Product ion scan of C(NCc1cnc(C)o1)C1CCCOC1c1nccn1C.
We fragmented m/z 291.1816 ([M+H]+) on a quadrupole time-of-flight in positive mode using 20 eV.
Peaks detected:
{"msms": {"96.045": [9, "C5H6NO+"], "167.119": [100, "C9H15N2O+"], "179.119": [24, "C10H15N2O+"], "196.145": [9, "C10H18N3O+"], "262.156": [9, "C14H20N3O2+"], "291.182": [86, "C15H23N4O2+"]}}
